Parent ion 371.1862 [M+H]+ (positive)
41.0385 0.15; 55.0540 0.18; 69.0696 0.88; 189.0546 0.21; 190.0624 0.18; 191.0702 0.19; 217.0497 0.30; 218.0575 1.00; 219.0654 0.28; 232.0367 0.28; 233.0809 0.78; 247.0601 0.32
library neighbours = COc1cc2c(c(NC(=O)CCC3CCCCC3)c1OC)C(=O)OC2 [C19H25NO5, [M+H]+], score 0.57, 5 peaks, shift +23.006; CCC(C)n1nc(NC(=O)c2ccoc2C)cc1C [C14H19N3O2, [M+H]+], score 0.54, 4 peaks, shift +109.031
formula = C22H26O5
precursor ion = C22H27O5+
diagnostic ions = 69.0696 = prenyl cation
smiles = O(C)C1=C(C)C(=O)c2c(cc(O)c3c2OC(C)C3(C)CCC=C(C)C)C1=O
name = Furaquinocin C
instrument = Orbitrap ID-X
collision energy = NCE 60%
